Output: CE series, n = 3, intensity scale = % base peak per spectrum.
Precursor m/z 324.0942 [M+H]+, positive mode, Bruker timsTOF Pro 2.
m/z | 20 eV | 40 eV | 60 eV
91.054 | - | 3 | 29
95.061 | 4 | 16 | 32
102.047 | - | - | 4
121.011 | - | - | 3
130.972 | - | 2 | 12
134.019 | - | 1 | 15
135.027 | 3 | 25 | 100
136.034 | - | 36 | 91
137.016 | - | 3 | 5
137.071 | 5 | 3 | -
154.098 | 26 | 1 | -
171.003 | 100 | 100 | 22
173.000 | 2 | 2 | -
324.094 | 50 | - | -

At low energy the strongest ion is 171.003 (C8H8ClS+), but at high energy 135.027 (C8H7S+) outgrows it.
{"fragments": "171.003 C8H8ClS+, 154.098 C7H12N3O+, 136.034 C8H8S+, 135.027 C8H7S+, 134.019 C8H6S+, 130.972 C5H4ClS+, 95.061 C5H7N2+", "formula": "C15H18ClN3OS", "smiles": "Cn1cc(CCC(=O)NC2CCCc3sc(Cl)cc32)cn1"}
